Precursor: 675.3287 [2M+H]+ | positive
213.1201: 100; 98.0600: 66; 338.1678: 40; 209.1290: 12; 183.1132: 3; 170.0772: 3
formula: C17H21F2N3O2
smiles: O=C1CCCC(C(=O)N2CCCN(c3cccc(F)c3F)CC2)N1
instrument: Bruker timsTOF Pro 2
collision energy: 60 eV
ccs: 240.9
